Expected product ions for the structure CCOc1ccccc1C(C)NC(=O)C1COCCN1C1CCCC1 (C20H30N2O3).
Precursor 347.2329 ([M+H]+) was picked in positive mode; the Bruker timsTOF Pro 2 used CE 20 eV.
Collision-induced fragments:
peaks <- data.frame(masses = c(121.065, 149.097, 154.123, 199.145, 347.234),
  heights = c(2.7, 47.2, 100.0, 5.9, 47.6),
  ion = c("C8H9O+", "C10H13O+", "C9H16NO+", "C10H19N2O2+", "C20H31N2O3+"))
